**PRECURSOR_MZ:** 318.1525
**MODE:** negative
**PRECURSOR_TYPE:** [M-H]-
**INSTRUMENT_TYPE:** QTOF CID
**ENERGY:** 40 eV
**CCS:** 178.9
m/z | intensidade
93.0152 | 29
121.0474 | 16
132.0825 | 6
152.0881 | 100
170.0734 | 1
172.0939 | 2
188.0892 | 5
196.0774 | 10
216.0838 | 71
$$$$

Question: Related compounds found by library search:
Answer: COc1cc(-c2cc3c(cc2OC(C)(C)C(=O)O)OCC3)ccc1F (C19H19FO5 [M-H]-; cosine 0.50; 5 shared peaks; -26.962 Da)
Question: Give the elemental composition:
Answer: C15H23F2NO4
Question: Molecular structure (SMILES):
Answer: O=C(NC1(C(=O)OC)CCCCCC1)C(F)(F)C1(O)CCC1
Question: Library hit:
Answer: methyl 1-[2,2-difluoro-2-(1-hydroxycyclobutyl)acetamido]cycloheptane-1-carboxylate
